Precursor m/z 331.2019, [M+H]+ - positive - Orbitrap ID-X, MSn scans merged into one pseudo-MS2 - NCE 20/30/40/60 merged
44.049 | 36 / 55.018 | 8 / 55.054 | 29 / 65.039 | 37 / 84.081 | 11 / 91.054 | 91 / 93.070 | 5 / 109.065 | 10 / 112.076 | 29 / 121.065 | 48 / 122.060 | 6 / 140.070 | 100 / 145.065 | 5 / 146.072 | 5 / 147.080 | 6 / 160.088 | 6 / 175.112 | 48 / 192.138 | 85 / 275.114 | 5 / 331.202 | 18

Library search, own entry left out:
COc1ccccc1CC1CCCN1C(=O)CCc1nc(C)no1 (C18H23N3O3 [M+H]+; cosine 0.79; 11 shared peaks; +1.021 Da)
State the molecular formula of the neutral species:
C19H26N2O3
Signature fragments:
91.054 = benzyl/tropylium, 84.081 = tetrahydropyridinium (piperidine type)
Connectivity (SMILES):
COc1ccccc1CC1CCCN1C(=O)C1CCN(C)C(=O)C1
